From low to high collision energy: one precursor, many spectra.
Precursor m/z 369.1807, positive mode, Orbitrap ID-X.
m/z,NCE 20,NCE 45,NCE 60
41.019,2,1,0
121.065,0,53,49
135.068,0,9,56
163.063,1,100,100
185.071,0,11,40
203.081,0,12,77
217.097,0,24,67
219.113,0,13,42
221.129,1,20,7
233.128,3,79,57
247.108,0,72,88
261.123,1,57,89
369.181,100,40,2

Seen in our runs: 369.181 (C21H25N2O4+) tops the low-energy scan, 163.063 (C9H9NO2+) tops the high-energy scan.
Adduct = [M+H]+
Fragments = 261.123 C14H17N2O3+, 247.108 C13H15N2O3+, 233.128 C13H17N2O2+, 221.129 C12H17N2O2+, 219.113 C12H15N2O2+, 217.097 C12H13N2O2+, 203.081 C11H11N2O2+, 185.071 C11H9N2O+
Formula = C21H24N2O4
Smiles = COc1cc(NC(=O)COc2cccc(C)c2)ccc1N1CCCCC1=O
